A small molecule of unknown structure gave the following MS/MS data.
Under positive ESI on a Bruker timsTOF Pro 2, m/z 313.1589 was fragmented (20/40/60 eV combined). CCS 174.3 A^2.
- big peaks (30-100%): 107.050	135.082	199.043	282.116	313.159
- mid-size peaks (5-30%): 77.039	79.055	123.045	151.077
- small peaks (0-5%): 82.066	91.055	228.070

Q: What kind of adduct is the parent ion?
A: [M+H]+
Q: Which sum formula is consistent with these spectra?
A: C15H24N2O3S
Q: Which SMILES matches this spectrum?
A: CCOc1ccc(S(=O)(=O)N2CCCC(NC)C2)c(C)c1
Q: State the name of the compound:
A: 1-(4-ethoxy-2-methylbenzenesulfonyl)-N-methylpiperidin-3-amine
